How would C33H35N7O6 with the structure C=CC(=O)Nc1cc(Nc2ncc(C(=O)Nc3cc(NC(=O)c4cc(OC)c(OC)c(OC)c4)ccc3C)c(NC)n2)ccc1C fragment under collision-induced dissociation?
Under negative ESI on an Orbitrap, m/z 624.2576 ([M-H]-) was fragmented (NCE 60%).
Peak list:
mz: [137.0240,146.0720,172.0511,173.0714,182.0720,198.0665,200.0824,228.1245,254.1047,264.1249,270.0642,282.1351,285.0879,296.0440,311.0667]
ab: [0.09,0.56,0.09,0.18,0.09,0.07,1.00,0.08,0.09,0.07,0.09,0.10,0.08,0.07,0.50]
ann: [null,null,null,"C10H9N2O-",null,null,null,null,"C13H12N5O-","C15H14N5-",null,null,null,null,null]
